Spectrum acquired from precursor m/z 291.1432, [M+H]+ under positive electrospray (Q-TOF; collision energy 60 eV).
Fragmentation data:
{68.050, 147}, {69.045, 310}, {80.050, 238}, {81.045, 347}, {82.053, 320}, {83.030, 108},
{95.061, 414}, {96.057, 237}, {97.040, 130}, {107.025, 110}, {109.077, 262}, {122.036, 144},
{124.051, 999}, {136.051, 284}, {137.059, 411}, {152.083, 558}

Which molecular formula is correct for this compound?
C12H17F3N4O
Inferred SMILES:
CCc1nn(C)cc1NC(=O)NCC1CC1C(F)(F)F
